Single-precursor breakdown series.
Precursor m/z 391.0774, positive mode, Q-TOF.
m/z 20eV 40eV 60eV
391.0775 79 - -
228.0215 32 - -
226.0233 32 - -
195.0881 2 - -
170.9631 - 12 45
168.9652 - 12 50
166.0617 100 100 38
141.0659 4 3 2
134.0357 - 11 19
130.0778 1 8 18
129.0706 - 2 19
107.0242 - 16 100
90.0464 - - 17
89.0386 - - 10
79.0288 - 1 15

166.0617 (C7H8N3O2+) is most intense at low collision energy but is overtaken by 107.0242 (C5H3N2O+) at high collision energy.
{"adduct": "[M+H]+", "formula": "C17H19BrN4O2", "smiles": "c1ccc(CC2CN(C(=O)Nc3cc(COC)ncn3)C2)c(Br)c1", "name": "3-[(2-bromophenyl)methyl]-N-[6-(methoxymethyl)pyrimidin-4-yl]azetidine-1-carboxamide"}
